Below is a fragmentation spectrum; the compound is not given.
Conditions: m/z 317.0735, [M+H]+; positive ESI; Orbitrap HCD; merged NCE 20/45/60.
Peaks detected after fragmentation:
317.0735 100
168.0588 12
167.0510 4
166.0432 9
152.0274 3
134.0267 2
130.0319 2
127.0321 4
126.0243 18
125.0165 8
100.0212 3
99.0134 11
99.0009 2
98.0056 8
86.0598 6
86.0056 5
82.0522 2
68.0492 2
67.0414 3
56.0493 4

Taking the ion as [M+H]+, the neutral mass is 317.0735 - 1.0073 = 316.0662 Da.
Exam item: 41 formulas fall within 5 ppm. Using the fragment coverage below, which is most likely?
C11H16N4O3S2 -0.5 ppm, 100%
C9H10F2N8OS -1.3 ppm, 100%
C12H9FN8S +2.3 ppm, 91%
Coverage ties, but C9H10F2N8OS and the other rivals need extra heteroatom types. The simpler C11H16N4O3S2 is right (-0.5 ppm; RDBE 6).
Interpretation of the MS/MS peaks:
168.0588 C7H10N3S+, loss of C4H7NO3S
166.0432 C7H8N3S+, loss of C4H9NO3S
86.0598 C4H8NO+, loss of C7H9N3O2S2
86.0056 C3H4NS+, loss of C8H13N3O3S
56.0493 C3H6N+, loss of C8H11N3O3S2
Answer: 4-({6-ETHYL-2-METHYLIMIDAZO[2,1-B][1,3,4]THIADIAZOL-5-YL}SULFONYL)MORPHOLINE; C11H16N4O3S2; CCc1nc2sc(C)nn2c1S(=O)(=O)N1CCOCC1
